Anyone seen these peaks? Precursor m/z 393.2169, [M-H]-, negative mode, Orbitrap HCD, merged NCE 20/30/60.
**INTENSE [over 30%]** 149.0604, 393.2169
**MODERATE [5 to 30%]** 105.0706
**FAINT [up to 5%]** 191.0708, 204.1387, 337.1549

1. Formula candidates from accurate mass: C17H27FN8O2 (+0.2 ppm), C14H28F2N8O3 (-2.7 ppm), C16H31FN4O6 (+3.6 ppm), C24H30N2O3 (-3.7 ppm); 27 CHNOPSFCl formulas within 5 ppm
2. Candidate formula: C24H30N2O3
3. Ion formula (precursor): C24H29N2O3-
4. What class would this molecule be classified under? Benzopyrans / 1-benzopyrans
5. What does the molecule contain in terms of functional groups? amide; benzene ring
6. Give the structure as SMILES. c12ccc(C(=O)NN(C(=O)c3cc(C)cc(C)c3)C(C)(C)C)c(C)c1CCCO2
7. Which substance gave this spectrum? chromafenozide
